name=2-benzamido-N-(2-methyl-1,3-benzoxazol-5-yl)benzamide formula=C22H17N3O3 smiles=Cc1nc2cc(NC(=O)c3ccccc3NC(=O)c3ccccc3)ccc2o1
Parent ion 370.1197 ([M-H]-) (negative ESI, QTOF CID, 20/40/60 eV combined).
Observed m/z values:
strong (>30%): 370.1202 147.0568
medium (5-30%): 132.0335 104.0387
weak (<5%): 352.1099 251.0830 221.0719 196.0769 194.0617 106.0306
Ion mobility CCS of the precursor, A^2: 190.5
